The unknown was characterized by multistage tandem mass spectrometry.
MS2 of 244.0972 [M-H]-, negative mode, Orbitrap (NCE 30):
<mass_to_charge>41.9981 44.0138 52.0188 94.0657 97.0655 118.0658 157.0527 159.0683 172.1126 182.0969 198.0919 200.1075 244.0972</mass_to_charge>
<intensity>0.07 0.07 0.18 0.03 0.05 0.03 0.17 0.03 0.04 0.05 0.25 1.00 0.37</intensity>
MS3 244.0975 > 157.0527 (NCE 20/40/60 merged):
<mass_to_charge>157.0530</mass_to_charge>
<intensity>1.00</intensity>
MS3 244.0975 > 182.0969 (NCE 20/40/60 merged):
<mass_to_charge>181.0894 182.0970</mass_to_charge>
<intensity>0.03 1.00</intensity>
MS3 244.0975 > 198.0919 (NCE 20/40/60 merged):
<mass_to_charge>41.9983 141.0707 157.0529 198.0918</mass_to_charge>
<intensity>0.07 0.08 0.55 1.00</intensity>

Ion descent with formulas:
C14H14NO3- -(C4H7O2)-> C10H7NO-
C14H14NO3- -(CH2O3)-> C13H12N-
C14H14NO3- -(CH2O2)-> C13H12NO-
1. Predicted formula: C14H15NO3
2. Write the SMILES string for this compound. O=C(O)C1C2CCC(C2)N1C(=O)c1ccccc1
